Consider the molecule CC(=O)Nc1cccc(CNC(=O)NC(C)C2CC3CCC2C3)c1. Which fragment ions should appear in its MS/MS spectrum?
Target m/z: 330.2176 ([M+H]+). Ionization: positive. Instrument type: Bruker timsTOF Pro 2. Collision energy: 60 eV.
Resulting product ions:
- +++ (> 30 %): 148.077,106.066,81.071
- ++ (5–30 %): 107.050,79.055,77.039
- + (≤ 5 %): 123.118
CCS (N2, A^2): 178.6
